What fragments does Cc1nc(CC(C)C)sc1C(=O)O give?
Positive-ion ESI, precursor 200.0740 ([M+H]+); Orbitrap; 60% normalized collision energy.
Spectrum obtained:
157.0191 100 C6H7NO2S+
113.0292 45 C5H7NS+
73.0104 29
70.9947 15
69.9869 19
68.0492 14
44.9792 17
